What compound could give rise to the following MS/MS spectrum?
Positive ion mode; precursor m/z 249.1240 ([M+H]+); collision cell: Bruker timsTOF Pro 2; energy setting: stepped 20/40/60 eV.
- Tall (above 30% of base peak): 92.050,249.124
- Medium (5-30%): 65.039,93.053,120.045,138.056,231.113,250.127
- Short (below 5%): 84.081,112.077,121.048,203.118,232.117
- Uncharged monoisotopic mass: 248.1161
- What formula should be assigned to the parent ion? C13H17N2O3+
- Top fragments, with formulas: 231.113 C13H15N2O2+; 120.045 C7H6NO+; 92.050 C6H6N+
- Give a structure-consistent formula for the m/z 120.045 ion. C7H6NO+
- Losses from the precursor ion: H2O (water) to 231.113
- Indicative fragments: 84.081 = tetrahydropyridinium (piperidine type)
- Anyone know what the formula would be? C13H16N2O3
- RDBE: 7
- Annotated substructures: carboxylic acid; amide; pyridine; piperidine
- Structure, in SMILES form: Cc1cccc(C(=O)N2CCCC(C(=O)O)C2)n1
